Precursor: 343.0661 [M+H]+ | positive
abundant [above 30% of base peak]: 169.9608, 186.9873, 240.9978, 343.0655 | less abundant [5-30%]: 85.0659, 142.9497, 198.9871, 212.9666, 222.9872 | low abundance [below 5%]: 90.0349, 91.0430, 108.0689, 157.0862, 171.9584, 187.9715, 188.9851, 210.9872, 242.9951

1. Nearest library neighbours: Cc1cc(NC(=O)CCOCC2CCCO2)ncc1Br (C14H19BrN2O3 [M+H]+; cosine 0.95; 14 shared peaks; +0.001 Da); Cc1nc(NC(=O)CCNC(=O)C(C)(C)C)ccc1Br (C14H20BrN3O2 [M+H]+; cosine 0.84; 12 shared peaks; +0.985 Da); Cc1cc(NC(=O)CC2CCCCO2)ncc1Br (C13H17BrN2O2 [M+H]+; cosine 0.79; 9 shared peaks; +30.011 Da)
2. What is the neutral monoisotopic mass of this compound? 342.0579
3. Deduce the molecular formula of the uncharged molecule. C14H19BrN2O3
4. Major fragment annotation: 240.9978 C9H10BrN2O+; 222.9872 C9H8BrN2+; 212.9666 C7H6BrN2O+; 198.9871 C7H8BrN2+; 186.9873 C6H8BrN2+; 169.9608 C6H5BrN+; 85.0659 C5H9O+
5. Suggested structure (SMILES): C1COC(COCCC(=O)Nc2ccc(Br)c(C)n2)C1
6. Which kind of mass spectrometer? Bruker timsTOF Pro 2
7. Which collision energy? stepped 20/40/60 eV
8. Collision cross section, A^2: 167.9
